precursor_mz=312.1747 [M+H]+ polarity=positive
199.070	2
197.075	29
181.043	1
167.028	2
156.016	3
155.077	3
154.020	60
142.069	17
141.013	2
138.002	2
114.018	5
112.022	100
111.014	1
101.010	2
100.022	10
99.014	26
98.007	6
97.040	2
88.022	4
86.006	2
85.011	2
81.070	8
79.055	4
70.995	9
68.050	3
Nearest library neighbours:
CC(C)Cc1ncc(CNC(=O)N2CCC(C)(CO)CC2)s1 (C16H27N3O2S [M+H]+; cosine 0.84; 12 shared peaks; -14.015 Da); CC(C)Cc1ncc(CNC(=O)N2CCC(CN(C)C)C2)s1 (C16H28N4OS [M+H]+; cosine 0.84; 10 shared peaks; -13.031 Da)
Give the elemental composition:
C15H25N3O2S
Formula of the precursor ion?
C15H26N3O2S+
What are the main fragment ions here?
197.075 C9H13N2OS+; 154.020 C6H6N2OS+; 142.069 C7H12NS+; 112.022 C5H6NS+; 100.022 C4H6NS+; 99.014 C4H5NS+; 98.007 C4H4NS+; 81.070 C6H9+
Annotated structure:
CC(C)Cc1ncc(CNC(=O)NCC2CCC(O)C2)s1
Instrument:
Bruker timsTOF Pro 2
Which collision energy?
60 eV
CCS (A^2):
180.7
